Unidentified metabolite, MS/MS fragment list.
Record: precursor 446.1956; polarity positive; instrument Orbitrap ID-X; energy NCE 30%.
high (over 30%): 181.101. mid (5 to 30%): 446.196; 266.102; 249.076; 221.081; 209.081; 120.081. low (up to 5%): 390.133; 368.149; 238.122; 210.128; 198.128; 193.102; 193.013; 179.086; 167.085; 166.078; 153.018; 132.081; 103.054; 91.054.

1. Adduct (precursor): [M+H]+
2. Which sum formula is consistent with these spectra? C27H27NO5
3. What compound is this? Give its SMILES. C(=O)(COc1cc(O)c2c(c1)OC(C)(C)CC2=O)NCC(c1ccccc1)c1ccccc1
4. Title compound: N-(2,2-diphenylethyl)-2-[(5-hydroxy-2,2-dimethyl-4-oxo-3,4-dihydro-2H-chromen-7-yl)oxy]acetamide
